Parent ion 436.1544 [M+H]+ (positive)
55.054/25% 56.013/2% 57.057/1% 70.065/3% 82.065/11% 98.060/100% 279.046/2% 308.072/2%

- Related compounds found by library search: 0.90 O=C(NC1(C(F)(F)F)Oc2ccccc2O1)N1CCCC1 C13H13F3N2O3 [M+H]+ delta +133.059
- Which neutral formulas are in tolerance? C28H21NO4 (+0.2 ppm), C20H25N3O6S (+1.6 ppm), C21H23F6NS (+3.6 ppm); 96 CHNOPSFCl formulas within 5 ppm
- Candidate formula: C20H25N3O6S
- Anything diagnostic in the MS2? 70.065 = pyrrolinium (proline/pyrrolidine immonium)
- Which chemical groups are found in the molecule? ester, amide, sulfonamide, benzene ring, piperidine, pyrrolidine
- Give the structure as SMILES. CCOC(=O)C1CCN(S(=O)(=O)c2ccc3onc(C(=O)N4CCCC4)c3c2)CC1
- Best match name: ETHYL 1-{[3-(PYRROLIDINE-1-CARBONYL)-1,2-BENZOXAZOL-5-YL]SULFONYL}PIPERIDINE-4-CARBOXYLATE
- Instrument: Orbitrap ID-X
- Collision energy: 60% (normalized)
